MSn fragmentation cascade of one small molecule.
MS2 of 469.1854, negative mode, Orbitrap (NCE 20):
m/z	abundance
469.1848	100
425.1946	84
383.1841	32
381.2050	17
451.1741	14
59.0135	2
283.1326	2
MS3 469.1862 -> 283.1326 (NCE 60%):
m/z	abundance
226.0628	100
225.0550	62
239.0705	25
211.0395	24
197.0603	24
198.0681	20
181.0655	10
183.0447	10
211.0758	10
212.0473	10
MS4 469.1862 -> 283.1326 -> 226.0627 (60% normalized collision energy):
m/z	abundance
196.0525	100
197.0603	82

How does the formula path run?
C26H29O8- -(C8H10O5)-> C18H19O3- -(C4H9)-> C14H10O3-
Which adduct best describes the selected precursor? [M-H]-
Elemental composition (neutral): C26H30O8
What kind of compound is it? Depsides and depsidones
State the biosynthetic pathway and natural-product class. Polyketides; Aromatic polyketides
Compound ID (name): Physodic acid
Structure, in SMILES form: CCCCCC(=O)Cc1cc(O)cc2c1C(=O)Oc1cc(O)c(C(=O)O)c(CCCCC)c1O2
